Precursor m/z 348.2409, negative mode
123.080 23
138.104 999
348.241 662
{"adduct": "[M-H]-", "neutral_mass": "349.2478", "formula": "C18H31N5O2", "fragments": "138.104 C7H12N3-", "rdbe": "6", "smiles": "CCCc1cc(NC(=O)NC2CCN(CC3CCOC3)CC2)n(C)n1", "instrument": "Bruker timsTOF Pro 2", "collision_energy": "20 eV", "ccs": "206.4"}
